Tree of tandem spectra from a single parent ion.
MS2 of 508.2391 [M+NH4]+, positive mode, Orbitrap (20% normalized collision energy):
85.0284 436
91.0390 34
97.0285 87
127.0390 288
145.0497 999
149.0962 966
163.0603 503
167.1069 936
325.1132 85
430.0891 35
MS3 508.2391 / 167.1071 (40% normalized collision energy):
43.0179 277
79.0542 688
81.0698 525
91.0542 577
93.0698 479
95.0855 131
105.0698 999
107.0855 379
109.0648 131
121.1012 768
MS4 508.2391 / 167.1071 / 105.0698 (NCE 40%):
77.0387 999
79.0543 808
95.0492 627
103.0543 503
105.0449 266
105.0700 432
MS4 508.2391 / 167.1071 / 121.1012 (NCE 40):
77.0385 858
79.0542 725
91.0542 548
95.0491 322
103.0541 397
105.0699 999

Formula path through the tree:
C22H38NO12+, minus C12H23NO10 gives C10H15O2+, minus C2H6O2 gives C8H9+
C22H38NO12+, minus C12H23NO10 gives C10H15O2+, minus CH2O2 gives C9H13+
formula	C22H34O12
smiles	OC1C(O)C(COC2OC(CO)C(O)C(O)C2O)OC(OC(=O)C2=C(C)C=CCC2(C)C)C1O
name	jasminoside R
reported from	Gardenia jasminoides
